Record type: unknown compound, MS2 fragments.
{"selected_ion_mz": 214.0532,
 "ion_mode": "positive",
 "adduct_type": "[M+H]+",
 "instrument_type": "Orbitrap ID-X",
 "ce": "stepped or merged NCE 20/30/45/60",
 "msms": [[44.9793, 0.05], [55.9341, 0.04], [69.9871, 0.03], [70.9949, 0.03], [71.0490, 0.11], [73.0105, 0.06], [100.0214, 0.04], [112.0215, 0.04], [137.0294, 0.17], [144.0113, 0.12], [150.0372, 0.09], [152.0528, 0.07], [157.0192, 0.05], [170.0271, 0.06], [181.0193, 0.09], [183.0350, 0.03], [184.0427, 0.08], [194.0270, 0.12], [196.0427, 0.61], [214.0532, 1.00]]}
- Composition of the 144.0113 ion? C5H6NO2S+
- Molecular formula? C9H11NO3S
- Does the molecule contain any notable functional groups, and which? carboxylic acid, thiazole
- What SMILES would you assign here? Cc1nc(C2CCCO2)sc1C(=O)O
